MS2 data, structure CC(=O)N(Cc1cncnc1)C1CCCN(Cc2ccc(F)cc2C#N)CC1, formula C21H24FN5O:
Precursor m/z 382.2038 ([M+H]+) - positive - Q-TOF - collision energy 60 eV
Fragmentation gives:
mz:
107.0301; 134.0408; 163.0677; 177.0832; 203.0987
Rel. Int.:
7; 100; 2; 5; 2
